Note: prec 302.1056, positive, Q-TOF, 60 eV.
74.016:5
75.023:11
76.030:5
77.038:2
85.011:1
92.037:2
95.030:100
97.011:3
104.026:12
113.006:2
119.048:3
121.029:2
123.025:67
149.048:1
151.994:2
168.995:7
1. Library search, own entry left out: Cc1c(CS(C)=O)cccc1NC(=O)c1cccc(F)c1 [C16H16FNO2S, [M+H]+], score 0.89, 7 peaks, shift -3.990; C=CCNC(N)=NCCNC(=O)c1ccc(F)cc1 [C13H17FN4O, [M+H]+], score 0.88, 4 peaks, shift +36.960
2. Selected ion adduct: [M+H]+
3. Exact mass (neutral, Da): 301.0975
4. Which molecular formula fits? C14H12FN5O2
5. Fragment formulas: 95.030 C6H4F+; 75.023 C6H3+
6. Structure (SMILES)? COCc1ncc(-c2noc(-c3ccc(F)cc3)n2)c(N)n1
